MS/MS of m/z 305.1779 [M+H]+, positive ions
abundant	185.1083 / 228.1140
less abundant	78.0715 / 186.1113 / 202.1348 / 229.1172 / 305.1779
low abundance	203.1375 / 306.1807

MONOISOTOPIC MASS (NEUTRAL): 304.1699. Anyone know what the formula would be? C16H21FN4O. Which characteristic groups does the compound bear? aniline nitrogen; nitrile; urea; benzene ring; piperidine. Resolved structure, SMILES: N#Cc1ccccc1N1CCCC(NC(=O)NCCCF)C1. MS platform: Bruker timsTOF Pro 2. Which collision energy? 20 eV. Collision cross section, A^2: 169.8.
